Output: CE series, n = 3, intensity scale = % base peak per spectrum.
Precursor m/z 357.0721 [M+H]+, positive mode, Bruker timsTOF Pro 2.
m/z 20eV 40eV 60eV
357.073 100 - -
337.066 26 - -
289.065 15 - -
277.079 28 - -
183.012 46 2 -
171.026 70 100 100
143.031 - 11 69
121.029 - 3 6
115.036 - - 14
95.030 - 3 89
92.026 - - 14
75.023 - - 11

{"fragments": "337.066 C15H14FN2O4S+, 277.079 C14H11F2N2O2+, 143.031 C7H5F2O+, 115.036 C6H5F2+, 75.023 C6H3+", "formula": "C15H14F2N2O4S", "smiles": "CS(=O)(=O)Nc1ccc(NC(=O)c2cccc(OC(F)F)c2)cc1", "name": "3-(difluoromethoxy)-N-(4-methanesulfonamidophenyl)benzamide"}
